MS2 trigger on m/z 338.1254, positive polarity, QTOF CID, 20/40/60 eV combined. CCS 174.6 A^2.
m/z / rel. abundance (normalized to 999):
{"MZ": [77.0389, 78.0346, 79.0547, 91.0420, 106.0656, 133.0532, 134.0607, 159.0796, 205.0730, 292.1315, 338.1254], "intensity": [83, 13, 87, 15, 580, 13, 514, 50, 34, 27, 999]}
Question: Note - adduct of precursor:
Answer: [M+H]+
Question: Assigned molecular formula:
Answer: C17H15N5O3
Question: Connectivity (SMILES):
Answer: c1cc([N+](=O)[O-])ccc1-n1nccc1NC(=O)c1ccc(C)nc1C
